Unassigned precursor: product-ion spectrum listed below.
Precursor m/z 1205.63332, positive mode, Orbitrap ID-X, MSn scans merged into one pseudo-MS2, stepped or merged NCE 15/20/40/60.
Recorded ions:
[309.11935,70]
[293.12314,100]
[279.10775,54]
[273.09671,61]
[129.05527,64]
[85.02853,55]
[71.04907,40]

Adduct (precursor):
[M+H]+
What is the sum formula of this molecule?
C59H96O25
Which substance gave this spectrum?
Hederasaponin B
Which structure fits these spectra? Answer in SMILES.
CC1OC(OC2C(CO)OC(OCC3OC(OC(=O)C45CCC(C)(C)CC4C4=CCC6C7(C)CCC(OC8OCC(O)C(O)C8OC8OC(C)C(O)C(O)C8O)C(C)(C)C7CCC6(C)C4(C)CC5)C(O)C(O)C3O)C(O)C2O)C(O)C(O)C1O
